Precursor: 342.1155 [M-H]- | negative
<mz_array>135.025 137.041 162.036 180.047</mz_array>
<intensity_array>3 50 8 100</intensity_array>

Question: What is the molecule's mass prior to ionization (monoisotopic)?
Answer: 343.1220
Question: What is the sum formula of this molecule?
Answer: C19H18FNO4
Question: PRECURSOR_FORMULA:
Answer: C19H17FNO4-
Question: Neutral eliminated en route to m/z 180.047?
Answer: C10H10O2
Question: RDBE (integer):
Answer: 11
Question: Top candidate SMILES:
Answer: Fc1ccc2c(c1)CC(C(=O)NCC(C)(C(=O)O)c1ccccc1)O2
Question: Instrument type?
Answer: Bruker timsTOF Pro 2
Question: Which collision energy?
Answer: 20/40/60 eV combined
Question: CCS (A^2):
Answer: 181.7
